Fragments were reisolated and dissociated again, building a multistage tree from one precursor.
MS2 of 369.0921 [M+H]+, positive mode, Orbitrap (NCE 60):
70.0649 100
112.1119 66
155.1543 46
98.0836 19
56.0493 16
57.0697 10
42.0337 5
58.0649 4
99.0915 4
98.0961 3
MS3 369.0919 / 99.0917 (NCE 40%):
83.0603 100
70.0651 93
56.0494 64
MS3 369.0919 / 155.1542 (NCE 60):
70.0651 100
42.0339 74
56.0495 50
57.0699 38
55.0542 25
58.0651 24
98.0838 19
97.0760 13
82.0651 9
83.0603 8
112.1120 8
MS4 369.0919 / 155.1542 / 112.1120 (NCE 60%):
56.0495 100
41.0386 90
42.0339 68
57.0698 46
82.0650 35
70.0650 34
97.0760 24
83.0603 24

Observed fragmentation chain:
C15H22BrN4O2+, minus C10H11BrN2O2 gives C5H11N2+
C15H22BrN4O2+, minus C6H3BrN2O2 gives C9H19N2+, minus C2H5N gives C7H14N+
What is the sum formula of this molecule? C15H21BrN4O2
Enter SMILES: CC(C)CN1CCN(Cc2nnc(-c3ccc(Br)o3)o2)CC1
